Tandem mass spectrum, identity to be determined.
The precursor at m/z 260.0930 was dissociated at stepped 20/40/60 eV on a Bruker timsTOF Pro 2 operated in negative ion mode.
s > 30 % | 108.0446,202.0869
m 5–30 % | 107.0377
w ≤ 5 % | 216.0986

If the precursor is [M-H]-, then M = 260.0930 + 1.0073 = 261.1003 Da.
We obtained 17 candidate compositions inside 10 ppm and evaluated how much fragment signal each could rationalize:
C14H15NO4 +0.6 ppm, 98%
C7H15N7O2S -2.0 ppm, 98%
C11H16FNO5 -3.7 ppm, 98%
C9H16ClN5O2 +3.9 ppm, 98%
C8H16N5O3P +4.6 ppm, 98%
Parsimony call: C14H15NO4 (+0.6 ppm, RDBE 8) beats C7H15N7O2S, which covers the fragments equally but needs more heteroatom kinds.
So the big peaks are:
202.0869 C12H12NO2-, loss of C2H2O2
108.0446 C6H6NO-, loss of C8H8O3
107.0377 C6H5NO-, loss of C8H9O3
Suggested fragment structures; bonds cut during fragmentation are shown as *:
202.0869 *Oc1cccc(NC(=O)C2CC=CC2)c1
108.0446 *NC(=O)C1CC=CC1
107.0377 *Nc1cccc(O*)c1
Assigned: 2-[3-(cyclopent-3-ene-1-amido)phenoxy]acetic acid / C14H15NO4 / O=C(O)COc1cccc(NC(=O)C2CC=CC2)c1
